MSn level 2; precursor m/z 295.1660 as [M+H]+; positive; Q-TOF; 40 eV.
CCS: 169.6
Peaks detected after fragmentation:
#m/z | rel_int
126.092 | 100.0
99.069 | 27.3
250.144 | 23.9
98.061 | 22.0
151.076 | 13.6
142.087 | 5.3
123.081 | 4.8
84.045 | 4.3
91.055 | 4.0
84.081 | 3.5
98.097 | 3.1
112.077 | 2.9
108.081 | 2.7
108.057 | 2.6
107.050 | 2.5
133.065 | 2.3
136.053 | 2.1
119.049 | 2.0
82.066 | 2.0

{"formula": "C15H22N2O4", "smiles": "c1ccc(OC)cc1OCCN1CCOC(C)C1C(N)=O"}
